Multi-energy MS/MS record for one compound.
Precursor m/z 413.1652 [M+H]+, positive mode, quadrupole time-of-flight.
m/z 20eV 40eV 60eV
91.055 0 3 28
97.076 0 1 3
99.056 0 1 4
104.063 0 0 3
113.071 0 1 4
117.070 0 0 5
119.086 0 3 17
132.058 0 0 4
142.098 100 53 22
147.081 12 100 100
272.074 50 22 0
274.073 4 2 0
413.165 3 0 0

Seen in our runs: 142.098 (C6H12N3O+) tops the low-energy scan, 147.081 (C10H11O+) tops the high-energy scan.
{"formula": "C21H24N4O3S", "smiles": "CC(C)c1ccc(C(=O)Nc2sccc2C(=O)N2CCN3C(=O)NCC3C2)cc1"}
